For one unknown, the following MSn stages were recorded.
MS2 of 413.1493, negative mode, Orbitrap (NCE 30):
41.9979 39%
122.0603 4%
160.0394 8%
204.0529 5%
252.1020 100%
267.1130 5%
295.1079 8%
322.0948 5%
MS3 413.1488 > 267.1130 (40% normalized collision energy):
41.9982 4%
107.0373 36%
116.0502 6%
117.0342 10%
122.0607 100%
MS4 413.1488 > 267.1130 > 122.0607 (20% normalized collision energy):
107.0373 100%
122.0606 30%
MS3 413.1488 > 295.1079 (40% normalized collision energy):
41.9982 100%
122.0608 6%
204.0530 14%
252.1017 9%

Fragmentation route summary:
C25H21N2O4- -(C9H6O2)-> C16H15N2O2- -(C9H7NO)-> C7H8NO-
C25H21N2O4- -(C8H6O)-> C17H15N2O3-
adduct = [M-H]-
formula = C25H22N2O4
smiles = C(=O)(Nc1cccc(OC)c1)C(Cc1ccccc1)NC(=O)c1cc2ccccc2o1
name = EiM08-08779
